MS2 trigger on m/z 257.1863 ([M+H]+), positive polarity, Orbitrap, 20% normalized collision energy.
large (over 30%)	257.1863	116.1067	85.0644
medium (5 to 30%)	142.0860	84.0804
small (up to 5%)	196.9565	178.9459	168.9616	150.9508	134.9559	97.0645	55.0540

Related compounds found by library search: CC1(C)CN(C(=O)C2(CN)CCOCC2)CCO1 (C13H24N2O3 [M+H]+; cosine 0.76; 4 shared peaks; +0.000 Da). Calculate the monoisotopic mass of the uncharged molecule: 256.1787. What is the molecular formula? C13H24N2O3. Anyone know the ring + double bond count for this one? 3. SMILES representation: COC1CC(N(C)C(=O)NCC2CCCOC2)C1.
